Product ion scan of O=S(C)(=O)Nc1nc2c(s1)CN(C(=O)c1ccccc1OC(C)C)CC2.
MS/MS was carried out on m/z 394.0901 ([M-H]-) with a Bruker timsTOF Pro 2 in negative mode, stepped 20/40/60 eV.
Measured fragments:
125.0173 <55> "C5H5N2S-"; 136.0397 <11> "C7H6NO2-"; 151.0201 <9>; 202.9955 <70> "C6H7N2O2S2-"; 214.9949 <5> "C7H7N2O2S2-"; 314.0960 <13> "C16H16N3O2S-"; 315.1041 <14> "C16H17N3O2S-"; 394.0902 <100> "C17H20N3O4S2-"
